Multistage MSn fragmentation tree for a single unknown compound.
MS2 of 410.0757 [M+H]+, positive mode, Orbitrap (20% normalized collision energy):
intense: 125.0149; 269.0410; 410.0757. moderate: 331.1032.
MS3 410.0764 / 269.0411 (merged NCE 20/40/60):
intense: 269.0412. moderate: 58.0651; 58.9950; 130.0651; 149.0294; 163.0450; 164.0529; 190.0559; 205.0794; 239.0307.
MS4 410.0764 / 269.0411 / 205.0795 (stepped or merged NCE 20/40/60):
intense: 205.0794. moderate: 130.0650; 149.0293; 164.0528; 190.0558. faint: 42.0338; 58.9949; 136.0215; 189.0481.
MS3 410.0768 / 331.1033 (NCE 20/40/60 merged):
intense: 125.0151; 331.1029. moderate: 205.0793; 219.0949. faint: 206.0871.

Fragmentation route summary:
C18H21ClN3O2S2+, minus C7H8ClN gives C11H13N2O2S2+, minus O2S gives C11H13N2S+
Which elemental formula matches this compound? C18H20ClN3O2S2. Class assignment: Halobenzenes. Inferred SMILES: Cc1[nH]nc(-c2c(C)sc(C)c2S(=O)(=O)NCc2ccc(Cl)cc2)c1C. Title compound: N-[(4-CHLOROPHENYL)METHYL]-4-(3,4-DIMETHYL-1H-PYRAZOL-5-YL)-2,5-DIMETHYLTHIOPHENE-3-SULFONAMIDE.
